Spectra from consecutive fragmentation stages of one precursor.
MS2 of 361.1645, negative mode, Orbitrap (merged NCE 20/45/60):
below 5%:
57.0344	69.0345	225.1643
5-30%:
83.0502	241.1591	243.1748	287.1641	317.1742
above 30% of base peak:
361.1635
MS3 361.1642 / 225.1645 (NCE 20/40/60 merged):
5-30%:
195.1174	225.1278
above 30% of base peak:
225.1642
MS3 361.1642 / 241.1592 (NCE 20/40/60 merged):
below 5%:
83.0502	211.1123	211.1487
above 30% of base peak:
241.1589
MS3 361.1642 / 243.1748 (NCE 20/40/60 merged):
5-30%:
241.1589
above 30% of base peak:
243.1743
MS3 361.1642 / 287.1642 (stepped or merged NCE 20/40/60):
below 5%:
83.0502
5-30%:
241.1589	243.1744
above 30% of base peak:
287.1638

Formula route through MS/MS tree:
C20H25O6-, minus C3H4O6 gives C17H21-
C20H25O6-, minus C3H4O5 gives C17H21O-
C20H25O6-, minus C3H2O5 gives C17H23O-
C20H25O6-, minus C2H2O3 gives C18H23O3-
Which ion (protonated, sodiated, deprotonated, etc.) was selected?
[M-H]-
From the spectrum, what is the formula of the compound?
C20H26O6
Can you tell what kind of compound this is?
Terpene lactones
Q: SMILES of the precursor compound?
CC1CCC23COC(=O)C2=CC(O)CC3C1(C)CCC1=CC(=O)OC1O
